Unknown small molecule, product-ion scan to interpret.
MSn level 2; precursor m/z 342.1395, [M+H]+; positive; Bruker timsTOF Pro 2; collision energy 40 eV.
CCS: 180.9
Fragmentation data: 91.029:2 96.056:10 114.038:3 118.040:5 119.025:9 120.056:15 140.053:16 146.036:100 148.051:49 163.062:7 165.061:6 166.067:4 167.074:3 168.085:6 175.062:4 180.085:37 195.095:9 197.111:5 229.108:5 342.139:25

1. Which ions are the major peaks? 180.085 C10H14NS+, 148.051 C7H6N3O+, 146.036 C7H4N3O+, 140.053 C7H10NS+, 120.056 C6H6N3+
2. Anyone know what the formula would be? C17H19N5OS
3. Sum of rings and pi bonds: 11
4. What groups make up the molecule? amide; pyridine; piperidine; thiazole
5. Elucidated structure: C1CCC(c2nc(CC)cs2)CN1C(=O)c1ccc2nncn2c1
